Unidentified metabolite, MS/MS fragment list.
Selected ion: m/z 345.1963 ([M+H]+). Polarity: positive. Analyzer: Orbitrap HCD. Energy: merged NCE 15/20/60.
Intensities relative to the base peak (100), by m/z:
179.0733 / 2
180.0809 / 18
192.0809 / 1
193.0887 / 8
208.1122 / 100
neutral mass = 344.1889
precursor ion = C23H25N2O+
fragments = 208.1122 C15H14N+, 193.0887 C14H11N+, 180.0809 C13H10N+
formula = C23H24N2O
rdbe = 13
groups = methoxy, secondary amine, benzene ring, indole
smiles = CCn1c2ccccc2c2cc(CNCc3ccccc3OC)ccc21
name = HLCL-61
